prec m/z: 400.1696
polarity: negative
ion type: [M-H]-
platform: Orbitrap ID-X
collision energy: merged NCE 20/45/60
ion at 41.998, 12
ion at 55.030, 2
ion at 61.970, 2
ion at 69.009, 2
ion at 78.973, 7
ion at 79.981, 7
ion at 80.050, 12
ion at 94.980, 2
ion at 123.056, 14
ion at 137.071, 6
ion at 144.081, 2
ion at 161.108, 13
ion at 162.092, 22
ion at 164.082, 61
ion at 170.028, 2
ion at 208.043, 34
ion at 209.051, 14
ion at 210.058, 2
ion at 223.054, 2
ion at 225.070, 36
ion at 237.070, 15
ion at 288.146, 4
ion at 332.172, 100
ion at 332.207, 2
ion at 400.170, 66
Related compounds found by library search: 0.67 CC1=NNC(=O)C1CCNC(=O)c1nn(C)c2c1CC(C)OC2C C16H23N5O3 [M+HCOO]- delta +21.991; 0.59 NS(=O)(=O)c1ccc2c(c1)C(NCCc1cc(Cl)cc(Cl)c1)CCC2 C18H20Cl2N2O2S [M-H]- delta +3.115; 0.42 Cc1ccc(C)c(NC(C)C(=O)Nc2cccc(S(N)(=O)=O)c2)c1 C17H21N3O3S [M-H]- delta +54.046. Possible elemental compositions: C19H29FNO5P (+0.3 ppm), C21H27N3O3S (-1.1 ppm), C15H30Cl2FN5O2 (+2.0 ppm), C14H24FN9O2S (+2.8 ppm), C14H33ClN5O2PS (-3.1 ppm); 48 CHNOPSFCl formulas within 5 ppm. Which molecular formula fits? C21H27N3O3S. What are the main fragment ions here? 237.070 C11H13N2O2S-, 225.070 C10H13N2O2S-, 209.051 C10H11NO2S-, 208.043 C10H10NO2S-, 162.092 C10H12NO-. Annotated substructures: amide, secondary amine, sulfonamide, benzene ring. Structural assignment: CN(C)C(=O)c1cccc(CCNC2CCCc3ccc(S(N)(=O)=O)cc32)c1.
